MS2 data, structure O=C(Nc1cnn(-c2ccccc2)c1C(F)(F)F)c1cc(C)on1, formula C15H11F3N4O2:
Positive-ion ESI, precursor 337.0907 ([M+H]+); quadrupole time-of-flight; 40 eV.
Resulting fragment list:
high (>30%) at m/z 110.0241 [C5H4NO2+]	191.0419 [C10H5F2N2+]	211.0484 [C10H6F3N2+]	234.0474 [C11H6F2N3O+]	254.0538 [C11H7F3N3O+].
mid (5-30%) at m/z 77.0389 [C6H5+]	129.0454	141.0453	142.0530 [C9H6N2+]	156.0567	158.0478	179.0422	184.0371	186.0465 [C10H5FN3+]	206.0529 [C10H6F2N3+]	207.0374	207.0629	214.0413 [C11H5FN3O+]	226.0597 [C10H7F3N3+]	299.0741 [C15H9F2N4O+].
CCS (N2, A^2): 171.6
